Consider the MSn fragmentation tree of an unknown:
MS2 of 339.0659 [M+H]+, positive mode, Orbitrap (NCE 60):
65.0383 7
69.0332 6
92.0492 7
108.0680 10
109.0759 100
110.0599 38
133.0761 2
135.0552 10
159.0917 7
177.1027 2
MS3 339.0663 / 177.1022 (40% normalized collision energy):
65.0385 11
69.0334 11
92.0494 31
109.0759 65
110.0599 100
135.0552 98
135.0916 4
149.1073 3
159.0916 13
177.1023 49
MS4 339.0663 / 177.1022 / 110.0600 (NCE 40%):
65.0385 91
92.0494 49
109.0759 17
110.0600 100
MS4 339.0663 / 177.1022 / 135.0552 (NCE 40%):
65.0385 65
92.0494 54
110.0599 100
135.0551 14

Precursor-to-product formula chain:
C16H17Cl2N2O2+, minus C6H4Cl2O gives C10H13N2O+, minus C3H6 gives C7H7N2O+
- MolecularFormula: C16H16Cl2N2O2
- Deduced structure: n1cc(C)ccc1NC(=O)CCCOc1ccc(Cl)cc1Cl
